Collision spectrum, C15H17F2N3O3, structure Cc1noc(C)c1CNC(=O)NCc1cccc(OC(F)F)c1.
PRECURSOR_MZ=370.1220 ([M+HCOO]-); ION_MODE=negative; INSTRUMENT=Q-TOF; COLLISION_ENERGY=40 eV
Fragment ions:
96.0446 142 C5H6NO-
96.0467 75
98.0610 88 C5H8NO-
104.0496 43 C7H6N-
107.0250 37 C5H3N2O-
120.0454 82 C7H6NO-
122.0607 244 C7H8NO-
123.0569 234 C6H7N2O-
148.0366 109
148.0389 60 C8H6NO2-
148.0425 34
165.0664 351 C8H9N2O2-
198.0350 35
215.0636 999 C9H9F2N2O2-
324.1227 40
